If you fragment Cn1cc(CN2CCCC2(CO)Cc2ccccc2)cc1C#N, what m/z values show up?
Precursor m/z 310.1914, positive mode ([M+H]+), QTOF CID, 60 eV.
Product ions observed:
[65.0386, 5]  [78.0337, 8]  [92.0499, 24]  [93.0452, 4]
[103.0295, 8]  [118.0527, 6]  [119.0609, 100]
Collision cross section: 180.4
